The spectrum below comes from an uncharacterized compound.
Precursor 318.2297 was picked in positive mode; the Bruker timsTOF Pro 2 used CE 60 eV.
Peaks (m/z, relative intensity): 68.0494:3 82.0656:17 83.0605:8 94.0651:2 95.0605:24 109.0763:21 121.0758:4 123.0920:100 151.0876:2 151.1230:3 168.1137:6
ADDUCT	[M+H]+
NEUTRAL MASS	317.2216
PRECURSOR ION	C17H28N5O+
FORMULA	C17H27N5O
SMILES	Cc1nn(C)c(C)c1CC(=O)NC(c1cnn(C)c1)C(C)(C)C
NAME	N-[2,2-dimethyl-1-(1-methyl-1H-pyrazol-4-yl)propyl]-2-(1,3,5-trimethyl-1H-pyrazol-4-yl)acetamide
